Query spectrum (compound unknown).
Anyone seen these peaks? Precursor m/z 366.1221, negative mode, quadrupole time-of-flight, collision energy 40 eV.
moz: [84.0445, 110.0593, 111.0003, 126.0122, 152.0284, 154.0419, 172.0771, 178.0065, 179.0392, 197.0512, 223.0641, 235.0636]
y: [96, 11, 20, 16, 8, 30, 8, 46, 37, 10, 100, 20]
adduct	[M+HCOO]-
precursor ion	C17H21ClN3O4-
fragments	235.0636 C12H12ClN2O-; 223.0641 C11H12ClN2O-; 179.0392 C9H8ClN2-; 178.0065 C9H5ClNO-; 126.0122 C6H5ClN-; 111.0003 C6H4Cl-; 110.0593 C6H8NO-; 84.0445 C4H6NO-
formula	C16H20ClN3O2
groups	amide; aniline nitrogen; benzene ring; aryl chloride
smiles	CCNc1ccc(Cl)cc1C(=O)N1CC(NC(=O)C2CC2)C1
